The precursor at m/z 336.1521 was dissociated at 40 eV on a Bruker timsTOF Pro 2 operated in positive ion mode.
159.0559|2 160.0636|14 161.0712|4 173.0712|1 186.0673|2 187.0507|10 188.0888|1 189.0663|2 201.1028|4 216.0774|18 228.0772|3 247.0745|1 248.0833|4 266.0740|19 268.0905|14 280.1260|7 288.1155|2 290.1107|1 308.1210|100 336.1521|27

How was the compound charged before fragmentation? [M+H]+. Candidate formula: C17H19F2N3O2. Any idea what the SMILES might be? Cc1nc2cc(C(=O)N(CC(F)F)CC3CCC3)ccc2c(=O)[nH]1.
